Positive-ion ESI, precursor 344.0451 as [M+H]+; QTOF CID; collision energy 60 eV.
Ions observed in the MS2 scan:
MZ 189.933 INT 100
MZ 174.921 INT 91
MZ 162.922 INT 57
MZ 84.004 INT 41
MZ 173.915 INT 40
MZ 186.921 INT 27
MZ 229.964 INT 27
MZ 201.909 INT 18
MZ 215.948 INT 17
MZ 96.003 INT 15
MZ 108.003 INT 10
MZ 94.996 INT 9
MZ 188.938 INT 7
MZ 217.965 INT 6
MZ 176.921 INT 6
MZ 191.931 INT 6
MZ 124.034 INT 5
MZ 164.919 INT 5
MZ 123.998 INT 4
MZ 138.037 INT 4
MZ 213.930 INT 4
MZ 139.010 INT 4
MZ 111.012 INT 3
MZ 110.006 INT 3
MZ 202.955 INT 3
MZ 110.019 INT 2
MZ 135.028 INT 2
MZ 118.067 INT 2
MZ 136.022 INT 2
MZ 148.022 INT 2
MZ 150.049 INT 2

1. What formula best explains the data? C13H18BrN3OS
2. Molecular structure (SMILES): CCC(CC#N)NC(=O)C(c1cc(Br)cs1)N(C)C
